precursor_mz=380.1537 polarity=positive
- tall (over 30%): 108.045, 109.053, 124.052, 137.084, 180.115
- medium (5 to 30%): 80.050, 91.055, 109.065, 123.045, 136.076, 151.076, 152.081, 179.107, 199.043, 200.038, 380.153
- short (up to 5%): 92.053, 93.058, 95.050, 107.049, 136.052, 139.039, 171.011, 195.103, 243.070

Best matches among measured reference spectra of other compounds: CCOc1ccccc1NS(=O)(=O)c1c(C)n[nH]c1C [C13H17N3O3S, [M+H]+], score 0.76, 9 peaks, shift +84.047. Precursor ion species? [M+H]+. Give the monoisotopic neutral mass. 379.1453. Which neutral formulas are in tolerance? C14H24Cl2FN7 (+2.6 ppm), C19H25NO5S (+2.8 ppm), C13H27F2NO7S (-3.2 ppm), C13H25ClF3N3O4 (-5.7 ppm), C23H17N5O (+8.2 ppm); 94 CHNOPSFCl formulas within 10 ppm. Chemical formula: C19H25NO5S. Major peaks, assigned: 180.115 C11H16O2+; 137.084 C8H11NO+; 108.045 C6H6NO+. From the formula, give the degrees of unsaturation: 8. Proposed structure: CCOc1cc(S(=O)(=O)Nc2ccccc2OCC)c(OCC)cc1C. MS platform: Bruker timsTOF Pro 2. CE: stepped 20/40/60 eV. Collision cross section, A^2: 191.6.
